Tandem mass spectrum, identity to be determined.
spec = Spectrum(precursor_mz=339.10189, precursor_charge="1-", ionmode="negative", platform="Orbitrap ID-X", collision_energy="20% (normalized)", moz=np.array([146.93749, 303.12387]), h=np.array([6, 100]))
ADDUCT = [M+Cl]-
NEUTRAL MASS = 304.1324
PRECURSOR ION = C18H16ClN4O-
FRAGMENTS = 303.12387 C18H15N4O-
NEUTRAL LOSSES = ClH (hydrogen chloride) to 303.12387
FORMULA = C18H16N4O
RDBE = 13
GROUPS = amide; benzene ring; pyridine
SMILES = C(=O)(NN=Cc1cccnc1)c1cc2cc(C)ccc2nc1C
